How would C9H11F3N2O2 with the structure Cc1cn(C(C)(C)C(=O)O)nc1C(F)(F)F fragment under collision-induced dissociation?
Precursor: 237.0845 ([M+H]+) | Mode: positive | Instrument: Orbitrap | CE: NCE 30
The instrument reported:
strong (>30%): 191.0790 151.0477
medium (5-30%): 69.0333 131.0416 59.0490 149.0520
weak (<5%): 87.0439 41.0386
